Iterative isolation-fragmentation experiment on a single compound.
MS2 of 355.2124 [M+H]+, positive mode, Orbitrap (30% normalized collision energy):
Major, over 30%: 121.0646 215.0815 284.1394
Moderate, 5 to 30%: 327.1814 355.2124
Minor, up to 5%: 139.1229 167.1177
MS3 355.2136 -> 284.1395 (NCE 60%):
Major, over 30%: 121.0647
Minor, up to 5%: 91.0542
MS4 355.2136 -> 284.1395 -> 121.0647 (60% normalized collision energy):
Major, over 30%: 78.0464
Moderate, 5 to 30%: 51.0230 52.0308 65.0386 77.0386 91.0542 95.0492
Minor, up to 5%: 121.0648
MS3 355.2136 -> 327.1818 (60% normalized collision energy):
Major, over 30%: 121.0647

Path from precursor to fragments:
C20H27N4O2+ -(C4H9N)-> C16H18N3O2+ -(C8H9N3O)-> C8H9O+
C20H27N4O2+ -(C2H4)-> C18H23N4O2+
From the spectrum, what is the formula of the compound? C20H26N4O2
What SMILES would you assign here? COc1ccc(Cn2cc(C(=O)N3CCC(N4CCCC4)C3)cn2)cc1
